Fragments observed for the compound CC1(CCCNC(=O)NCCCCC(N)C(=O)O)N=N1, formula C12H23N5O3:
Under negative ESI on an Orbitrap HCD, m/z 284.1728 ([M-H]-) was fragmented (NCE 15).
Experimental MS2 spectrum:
m/z: 41.9981,127.0872,128.0712,145.0978,171.0770,284.1717
Abund: 0.05,0.08,0.04,1.00,0.11,0.18
annotation: CNO-,C6H11N2O-,C6H10NO2-,C6H13N2O2-,C7H11N2O3-,C12H22N5O3-
